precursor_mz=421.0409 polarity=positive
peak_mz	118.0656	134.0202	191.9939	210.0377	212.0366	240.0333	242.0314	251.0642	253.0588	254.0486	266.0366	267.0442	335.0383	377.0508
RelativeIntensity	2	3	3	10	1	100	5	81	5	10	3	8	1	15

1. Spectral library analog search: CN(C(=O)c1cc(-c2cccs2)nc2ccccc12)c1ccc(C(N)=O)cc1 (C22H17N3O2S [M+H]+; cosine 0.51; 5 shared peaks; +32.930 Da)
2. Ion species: [M+Na]+
3. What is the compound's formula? C18H14N4O3S2
4. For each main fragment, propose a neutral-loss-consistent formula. 377.0508 C17H14N4NaOS2+; 254.0486 C12H11N2NaOS+; 240.0333 C11H9N2NaOS+
5. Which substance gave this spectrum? N-(4-{[2-oxo-5-(thiophen-2-yl)-2,3-dihydro-1,3,4-oxadiazol-3-yl]methyl}-1,3-thiazol-2-yl)-N-phenylacetamide
6. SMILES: c1ccsc1-c1nn(Cc2csc(N(C(C)=O)c3ccccc3)n2)c(=O)o1
7. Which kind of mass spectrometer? Bruker timsTOF Pro 2
8. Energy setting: 40 eV
9. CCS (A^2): 196.6
